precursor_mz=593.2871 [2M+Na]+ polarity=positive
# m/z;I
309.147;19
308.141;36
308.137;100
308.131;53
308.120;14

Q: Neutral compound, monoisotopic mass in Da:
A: 285.1477
Q: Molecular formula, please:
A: C16H19N3O2
Q: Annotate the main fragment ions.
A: 308.137 C16H19N3NaO2+
Q: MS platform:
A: Bruker timsTOF Pro 2
Q: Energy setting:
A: 20 eV
Q: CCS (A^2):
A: 237.0
